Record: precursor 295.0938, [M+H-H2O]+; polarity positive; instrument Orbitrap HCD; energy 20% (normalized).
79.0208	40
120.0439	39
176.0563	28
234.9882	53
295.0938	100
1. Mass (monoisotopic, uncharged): 312.0971
2. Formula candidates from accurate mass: C14H12N6O3 (0.0 ppm), C16H15F3O3 (-0.8 ppm), C12H21ClO7 (-1.6 ppm); 31 CHNOPSFCl formulas within 5 ppm
3. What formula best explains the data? C14H12N6O3
4. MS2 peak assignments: 176.0563 C7H6N5O+; 120.0439 C7H6NO+
5. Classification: Organoheterocyclic compounds / Pteridines and derivatives
6. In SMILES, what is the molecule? Nc1nc(=O)c2nc(CNc3ccc(C(=O)O)cc3)cnc2[nH]1
